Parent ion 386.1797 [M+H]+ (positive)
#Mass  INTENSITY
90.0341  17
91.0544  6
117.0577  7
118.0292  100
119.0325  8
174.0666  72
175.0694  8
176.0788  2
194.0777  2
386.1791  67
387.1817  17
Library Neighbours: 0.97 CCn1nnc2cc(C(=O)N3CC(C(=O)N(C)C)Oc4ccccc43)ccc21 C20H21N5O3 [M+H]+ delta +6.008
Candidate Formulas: C20H21F2N5O (+2.6 ppm), C21H30Cl2FN (-3.9 ppm), C15H27F3N3O3P (-4.6 ppm), C17H31ClF2NO2P (-6.4 ppm), C15H32NO6PS (+9.4 ppm); 75 CHNOPSFCl formulas within 10 ppm
Formula: C20H21F2N5O
Name: N-{[1-(3,4-difluorophenyl)pyrrolidin-3-yl]methyl}-1-ethyl-1H-1,2,3-benzotriazole-5-carboxamide
Smiles: CCn1nnc2cc(C(=O)NCC3CCN(c4ccc(F)c(F)c4)C3)ccc21
Instrument: Bruker timsTOF Pro 2
Collision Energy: 20/40/60 eV combined
Ccs: 195.4
